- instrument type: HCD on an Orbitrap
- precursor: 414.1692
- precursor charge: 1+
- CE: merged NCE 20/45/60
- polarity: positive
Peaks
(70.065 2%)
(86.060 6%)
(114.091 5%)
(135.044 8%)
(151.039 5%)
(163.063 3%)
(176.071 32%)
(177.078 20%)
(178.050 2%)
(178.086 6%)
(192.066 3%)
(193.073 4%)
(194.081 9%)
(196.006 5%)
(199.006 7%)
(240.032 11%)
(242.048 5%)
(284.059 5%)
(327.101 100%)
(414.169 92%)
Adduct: [M+H]+
Formula: C18H27N3O6S
Smiles: COc1ccc(S(=O)(=O)N2CCOCC2)cc1C(=O)NCCN1CCOCC1
